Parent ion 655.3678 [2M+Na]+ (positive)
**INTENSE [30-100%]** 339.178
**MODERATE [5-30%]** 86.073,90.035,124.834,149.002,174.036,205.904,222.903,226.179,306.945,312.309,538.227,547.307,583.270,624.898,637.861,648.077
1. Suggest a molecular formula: C17H24N4O2
2. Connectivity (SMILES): COc1ccccc1CC(C)N(C)C(=O)NCc1cnn(C)c1
3. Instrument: Bruker timsTOF Pro 2
4. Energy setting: 20/40/60 eV combined
5. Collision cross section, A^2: 244.0
